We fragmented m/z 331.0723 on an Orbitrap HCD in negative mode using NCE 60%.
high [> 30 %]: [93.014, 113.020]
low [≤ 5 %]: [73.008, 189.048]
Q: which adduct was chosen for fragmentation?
[M-H]-
Formulas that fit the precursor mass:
C17H14F2N2OS (+0.3 ppm), C14H12F4N2O3 (+3.5 ppm), C10H21ClN2O6S (-3.9 ppm); 47 CHNOPSFCl formulas within 5 ppm
Candidate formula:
C17H14F2N2OS
Formula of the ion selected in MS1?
C17H13F2N2OS-
Fragment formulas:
113.020 C6H3F2-, 93.014 C6H2F-
Tentative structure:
CC1CCc2sc(NC(=O)c3c(F)cccc3F)c(C#N)c2C1
